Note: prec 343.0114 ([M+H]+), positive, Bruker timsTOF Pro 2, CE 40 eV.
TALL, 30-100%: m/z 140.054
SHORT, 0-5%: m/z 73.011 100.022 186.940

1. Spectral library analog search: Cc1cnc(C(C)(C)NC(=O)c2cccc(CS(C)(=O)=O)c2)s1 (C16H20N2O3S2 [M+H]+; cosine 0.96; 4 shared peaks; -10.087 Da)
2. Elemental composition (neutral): C13H15BrN2O2S
3. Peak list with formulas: 140.054 C7H10NS+, 100.022 C4H6NS+
4. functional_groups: amide, furan, thiazole, aryl bromide
5. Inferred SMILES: Cc1cnc(C(C)(C)NC(=O)c2oc(Br)cc2C)s1
